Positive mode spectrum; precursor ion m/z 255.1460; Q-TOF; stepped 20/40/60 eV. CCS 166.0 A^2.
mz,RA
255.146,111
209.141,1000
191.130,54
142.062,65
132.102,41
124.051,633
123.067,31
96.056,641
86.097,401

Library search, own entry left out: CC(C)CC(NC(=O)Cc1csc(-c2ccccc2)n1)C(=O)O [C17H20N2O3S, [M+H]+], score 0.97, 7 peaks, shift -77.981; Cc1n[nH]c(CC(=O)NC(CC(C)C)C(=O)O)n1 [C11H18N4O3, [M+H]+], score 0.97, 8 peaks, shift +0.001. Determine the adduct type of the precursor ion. [M+H]+. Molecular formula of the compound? C11H18N4O3. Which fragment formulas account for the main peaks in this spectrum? 209.141 C10H17N4O+, 191.130 C10H15N4+, 132.102 C6H14NO2+, 124.051 C5H6N3O+, 123.067 C5H7N4+, 96.056 C4H6N3+, 86.097 C5H12N+. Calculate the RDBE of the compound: 5. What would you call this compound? 2-[2-(3-methyl-1H-1,2,4-triazol-5-yl)acetamido]hexanoic acid. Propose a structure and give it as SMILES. CCCCC(NC(=O)Cc1nc(C)n[nH]1)C(=O)O.
